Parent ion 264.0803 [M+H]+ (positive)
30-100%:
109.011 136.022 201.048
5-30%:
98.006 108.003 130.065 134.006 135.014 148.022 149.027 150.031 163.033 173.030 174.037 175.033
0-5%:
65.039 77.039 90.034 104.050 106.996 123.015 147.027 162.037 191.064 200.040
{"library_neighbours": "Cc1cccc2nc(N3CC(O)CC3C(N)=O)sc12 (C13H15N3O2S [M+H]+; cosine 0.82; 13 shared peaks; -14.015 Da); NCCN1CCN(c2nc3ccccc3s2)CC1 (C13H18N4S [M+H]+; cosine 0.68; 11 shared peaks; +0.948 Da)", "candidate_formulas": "C12H13N3O2S (+0.7 ppm), C7H14ClN7S (+3.9 ppm), C9H11F6NO (-5.5 ppm); 30 CHNOPSFCl formulas within 10 ppm", "formula": "C12H13N3O2S", "groups": "amide; alcohol; benzene ring; pyrrolidine; thiazole", "smiles": "NC(=O)C1CC(O)CN1c1nc2ccccc2s1", "instrument": "Bruker timsTOF Pro 2", "collision_energy": "60 eV", "ccs": "155.0"}
